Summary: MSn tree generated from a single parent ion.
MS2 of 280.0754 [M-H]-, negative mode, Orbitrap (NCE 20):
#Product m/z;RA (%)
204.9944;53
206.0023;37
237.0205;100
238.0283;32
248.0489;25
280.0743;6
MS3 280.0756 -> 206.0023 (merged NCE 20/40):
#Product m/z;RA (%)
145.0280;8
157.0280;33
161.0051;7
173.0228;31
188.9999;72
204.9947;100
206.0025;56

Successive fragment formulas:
C12H14N3O3S- -(C4H10O)-> C8H4N3O2S-
Elemental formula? C12H15N3O3S. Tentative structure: CCC[S+]([O-])c1ccc2nc(NC(=O)OC)[nH]c2c1. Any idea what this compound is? Ricobendazole. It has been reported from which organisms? Penicillium solitum.
